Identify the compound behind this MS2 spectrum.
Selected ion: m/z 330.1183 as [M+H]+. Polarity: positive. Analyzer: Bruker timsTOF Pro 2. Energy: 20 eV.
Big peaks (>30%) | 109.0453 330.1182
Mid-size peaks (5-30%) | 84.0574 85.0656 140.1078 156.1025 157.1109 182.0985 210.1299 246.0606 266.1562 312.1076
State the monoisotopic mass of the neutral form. 329.1097
Which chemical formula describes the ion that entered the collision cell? C15H21FNO4S+
Major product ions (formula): 246.0606 C10H13FNO3S+; 157.1109 C8H15NO2+; 140.1078 C8H14NO+; 109.0453 C7H6F+; 85.0656 C5H9O+
Annotate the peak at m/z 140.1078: C8H14NO+
Assign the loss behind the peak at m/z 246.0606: C5H8O
Which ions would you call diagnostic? 109.0453 = fluorobenzyl
Molecular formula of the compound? C15H20FNO4S
Anyone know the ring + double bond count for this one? 6
Groups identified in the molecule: amide, sulfone, benzene ring, aryl fluoride
Elucidated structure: CC(C(=O)NCC1CCCO1)S(=O)(=O)Cc1ccccc1F
